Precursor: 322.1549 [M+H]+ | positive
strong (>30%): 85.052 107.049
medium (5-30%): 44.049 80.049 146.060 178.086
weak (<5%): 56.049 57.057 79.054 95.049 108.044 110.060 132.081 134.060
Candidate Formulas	C19H19N3O2 (-0.3 ppm), C11H21ClFN7O (-1.2 ppm), C11H23N5O4S (+1.7 ppm), C13H24ClF4NO (-2.0 ppm), C8H22ClF2N7O2 (-4.8 ppm); 17 CHNOPSFCl formulas within 5 ppm
Formula	C19H19N3O2
Smiles	c1cccc(OCC(=O)NCCn2cc(-c3ccccc3)cn2)c1
Instrument	Orbitrap ID-X
Collision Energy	NCE 60%
